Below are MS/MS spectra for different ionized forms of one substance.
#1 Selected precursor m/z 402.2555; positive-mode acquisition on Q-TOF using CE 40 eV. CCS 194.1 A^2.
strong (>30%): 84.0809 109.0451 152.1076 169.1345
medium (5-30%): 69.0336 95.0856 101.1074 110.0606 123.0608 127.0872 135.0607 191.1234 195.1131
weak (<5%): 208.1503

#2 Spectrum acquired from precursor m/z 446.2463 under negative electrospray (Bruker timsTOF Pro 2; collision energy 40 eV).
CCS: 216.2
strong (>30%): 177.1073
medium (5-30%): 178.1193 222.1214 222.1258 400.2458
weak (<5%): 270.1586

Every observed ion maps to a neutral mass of 401.2482 from 402.2555 as [M+H]+; 401.2481 from 446.2463 as [M+HCOO]-.
Molecular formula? C23H32FN3O2. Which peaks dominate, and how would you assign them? from the [M+HCOO]- precursor, 177.1073 C12H14F-. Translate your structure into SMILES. O=C(NCC1(c2cccc(F)c2)CCCCC1)NC1CCN(C(=O)C2CC2)CC1.
